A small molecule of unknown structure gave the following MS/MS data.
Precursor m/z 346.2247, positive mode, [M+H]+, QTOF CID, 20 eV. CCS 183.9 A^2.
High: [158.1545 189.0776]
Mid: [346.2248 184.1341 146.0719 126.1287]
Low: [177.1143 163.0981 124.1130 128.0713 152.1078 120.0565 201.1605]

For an [M+H]+ ion, the uncharged species has mass 346.2247 - 1.0073 = 345.2174 Da.
Neutral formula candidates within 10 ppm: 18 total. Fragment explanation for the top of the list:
C16H32N3O3P -2.0 ppm, 93%
C9H29FN9O2P +2.4 ppm, 91%
C17H32ClN3O2 -2.6 ppm, 93%
C18H27N5O2 +2.7 ppm, 100%
C17H31NO6 +6.6 ppm, 91%
C18H27N5O2 is favoured by the fragmentation data (+2.7 ppm; RDBE 8).
Diagnostic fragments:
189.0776 C9H9N4O+, loss of C9H19NO
184.1341 C10H18NO2+, loss of C8H10N4
158.1545 C9H20NO+, loss of C9H8N4O
146.0719 C8H8N3+, loss of C10H20N2O2
126.1287 C8H16N+, loss of C10H12N4O2
Cleavage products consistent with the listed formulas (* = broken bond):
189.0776 *C(=O)NC(C)c1nnc2ccccn12
184.1341 *C(=O)N1CCCC1(CCC)COC
158.1545 *N1CCCC1(CCC)COC
146.0719 *C(C)c1nnc2ccccn12
Our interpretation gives 2-(methoxymethyl)-2-propyl-N-(1-{[1,2,4]triazolo[4,3-a]pyridin-3-yl}ethyl)pyrrolidine-1-carboxamide (C18H27N5O2): C1CCN(C(=O)NC(C)c2nnc3ccccn23)C1(CCC)COC
